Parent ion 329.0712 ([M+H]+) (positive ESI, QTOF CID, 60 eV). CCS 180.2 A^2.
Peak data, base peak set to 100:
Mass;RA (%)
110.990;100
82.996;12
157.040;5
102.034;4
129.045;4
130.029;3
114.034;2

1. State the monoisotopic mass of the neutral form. 328.0630
2. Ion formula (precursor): C15H13N4O3S+
3. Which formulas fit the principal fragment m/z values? 157.040 C9H5N2O+, 129.045 C8H5N2+, 110.990 C5H3OS+, 102.034 C7H4N+, 82.996 C4H3S+
4. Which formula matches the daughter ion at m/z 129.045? C8H5N2+
5. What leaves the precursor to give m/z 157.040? C6H8N2O2S
6. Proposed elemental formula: C15H12N4O3S
7. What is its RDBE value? 12
8. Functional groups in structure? ester, amide, methoxy, benzene ring, thiophene
9. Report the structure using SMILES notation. c1c(NC(=O)c2cccs2)cccc1-n1cc(C(=O)OC)nn1
10. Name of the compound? methyl 1-[3-(thiophene-2-amido)phenyl]-1H-1,2,3-triazole-4-carboxylate
